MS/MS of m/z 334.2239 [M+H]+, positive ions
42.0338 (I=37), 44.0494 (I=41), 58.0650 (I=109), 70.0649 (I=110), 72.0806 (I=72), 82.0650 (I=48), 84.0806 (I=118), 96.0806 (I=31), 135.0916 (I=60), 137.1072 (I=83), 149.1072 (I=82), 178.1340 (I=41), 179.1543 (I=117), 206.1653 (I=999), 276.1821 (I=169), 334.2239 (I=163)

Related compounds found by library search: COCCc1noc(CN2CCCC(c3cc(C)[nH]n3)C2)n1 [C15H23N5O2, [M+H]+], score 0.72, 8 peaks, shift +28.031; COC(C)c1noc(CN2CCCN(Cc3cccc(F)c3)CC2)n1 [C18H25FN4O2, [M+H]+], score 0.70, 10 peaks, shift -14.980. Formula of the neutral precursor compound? C17H27N5O2. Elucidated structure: CC(OC)c1noc(CN2CCCN(C3CCC(C#N)C3)CC2)n1. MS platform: Orbitrap ID-X. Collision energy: NCE 15/20/30/60 merged.
